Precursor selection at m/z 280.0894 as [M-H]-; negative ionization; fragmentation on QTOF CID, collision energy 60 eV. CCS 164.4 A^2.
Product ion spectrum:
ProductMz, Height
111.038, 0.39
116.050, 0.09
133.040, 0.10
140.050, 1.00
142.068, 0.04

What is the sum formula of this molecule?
C16H12FN3O
Which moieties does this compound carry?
amide, nitrile, benzene ring, pyridine, aryl fluoride
Structural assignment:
c1cc(C2(C(=O)Nc3ccncc3F)CC2)ccc1C#N
